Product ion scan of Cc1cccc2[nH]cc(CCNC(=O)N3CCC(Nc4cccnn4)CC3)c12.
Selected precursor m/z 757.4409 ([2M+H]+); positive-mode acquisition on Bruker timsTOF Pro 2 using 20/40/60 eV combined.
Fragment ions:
179.1294 = 0.44 "C9H15N4+"
205.1062 = 0.07
282.1569 = 0.10
379.2233 = 1.00 "C21H27N6O+"
